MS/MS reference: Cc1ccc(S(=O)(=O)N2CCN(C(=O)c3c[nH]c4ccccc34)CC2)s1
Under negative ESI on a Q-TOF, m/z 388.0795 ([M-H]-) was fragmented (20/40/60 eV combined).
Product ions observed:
big peaks, > 30 %	388.080 228.115 245.043
mid-size peaks, 5–30 %	175.985 97.012 160.974 226.099
small peaks, ≤ 5 %	77.965
CCS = 185.7
